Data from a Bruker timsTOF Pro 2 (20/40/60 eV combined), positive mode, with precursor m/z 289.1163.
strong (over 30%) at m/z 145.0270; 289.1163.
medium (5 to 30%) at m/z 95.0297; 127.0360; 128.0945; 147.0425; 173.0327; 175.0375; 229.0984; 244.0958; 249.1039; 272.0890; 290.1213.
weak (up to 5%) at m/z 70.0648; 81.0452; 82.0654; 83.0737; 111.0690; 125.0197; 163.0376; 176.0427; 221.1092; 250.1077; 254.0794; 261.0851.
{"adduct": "[M+H]+", "neutral_mass": "288.1086", "precursor_ion": "C13H16F3N2O2+", "fragments": "244.0958 C12H13F3NO+, 175.0375 C8H6F3O+, 145.0270 C7H4F3+", "neutral_losses": "CH3NO (formamide (or NH3 + CO)) to 244.0958", "formula": "C13H15F3N2O2", "rdbe": "6", "groups": "amide, primary amine, benzene ring, pyrrolidine, trifluoromethyl", "name": "1-(3-aminopyrrolidin-1-yl)-2-[3-(trifluoromethyl)phenoxy]ethan-1-one", "smiles": "NC1CCN(C(=O)COc2cccc(C(F)(F)F)c2)C1"}
